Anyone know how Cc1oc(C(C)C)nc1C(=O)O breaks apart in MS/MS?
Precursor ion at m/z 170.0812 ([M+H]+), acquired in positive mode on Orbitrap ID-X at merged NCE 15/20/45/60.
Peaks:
ABUNDANT, > 30 %	170.0822
LESS ABUNDANT, 5–30 %	43.0178 55.0541 68.0129 [C3H2NO+] 82.0650 [C5H8N+]
LOW ABUNDANCE, ≤ 5 %	40.0181 41.0385 [C3H5+] 43.0541 [C3H7+] 110.0599 [C6H8NO+] 128.0341 [C5H6NO3+]
